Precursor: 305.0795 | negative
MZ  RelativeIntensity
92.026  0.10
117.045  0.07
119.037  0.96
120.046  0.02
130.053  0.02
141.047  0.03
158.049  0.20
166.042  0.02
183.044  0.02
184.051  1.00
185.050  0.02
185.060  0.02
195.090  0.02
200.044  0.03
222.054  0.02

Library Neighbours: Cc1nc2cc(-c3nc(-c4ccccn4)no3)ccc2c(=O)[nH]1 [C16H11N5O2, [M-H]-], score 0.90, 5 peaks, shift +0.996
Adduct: [M-H]-
Candidate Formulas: C11H21ClF2O3S (-0.1 ppm), C13H19ClO6 (-0.8 ppm), C15H10N6O2 (+0.8 ppm); 64 CHNOPSFCl formulas within 10 ppm
Formula: C15H10N6O2
Fragments: 119.037 C5H3N4-; 117.045 C7H5N2-
Rdbe: 14
Groups: benzene ring, pyrimidine
Smiles: Cc1nc2cc(-c3nc(-c4cnccn4)no3)ccc2c(=O)[nH]1
Instrument: Bruker timsTOF Pro 2
Collision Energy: 60 eV
Ccs: 173.3
